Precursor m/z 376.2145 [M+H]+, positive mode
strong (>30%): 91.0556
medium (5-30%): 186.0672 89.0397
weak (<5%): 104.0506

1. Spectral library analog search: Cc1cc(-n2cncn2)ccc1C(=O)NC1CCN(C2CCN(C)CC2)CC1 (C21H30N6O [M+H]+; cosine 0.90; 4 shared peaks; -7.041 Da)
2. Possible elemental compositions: C22H25N5O (+3.5 ppm), C14H32F2N3O4P (-7.0 ppm), C19H31F2NO2S (+7.6 ppm), C16H30FN5O2S (-8.5 ppm), C17H34N3O2PS (-9.9 ppm); 44 CHNOPSFCl formulas within 10 ppm
3. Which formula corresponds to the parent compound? C22H25N5O
4. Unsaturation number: 13
5. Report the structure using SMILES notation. O=C(NC1CCN(Cc2ccccc2)CC1)c1ccc(Cn2cncn2)cc1
6. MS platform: Bruker timsTOF Pro 2
7. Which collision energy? 60 eV
8. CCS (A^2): 201.2
